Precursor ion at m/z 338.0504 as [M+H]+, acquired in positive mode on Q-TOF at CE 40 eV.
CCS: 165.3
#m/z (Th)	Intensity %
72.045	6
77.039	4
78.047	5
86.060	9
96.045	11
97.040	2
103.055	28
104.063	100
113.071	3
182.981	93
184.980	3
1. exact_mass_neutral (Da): 337.0426
2. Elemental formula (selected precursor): C14H17BrN3O2+
3. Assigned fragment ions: 182.981 C8H8Br+; 104.063 C8H8+; 103.055 C8H7+; 96.045 C5H6NO+; 78.047 C6H6+; 77.039 C6H5+; 72.045 C3H6NO+
4. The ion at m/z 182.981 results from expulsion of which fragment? C6H9N3O2
5. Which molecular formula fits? C14H16BrN3O2
6. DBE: 8
7. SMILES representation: Cc1noc(C)c1NC(=O)NC(C)c1ccccc1Br
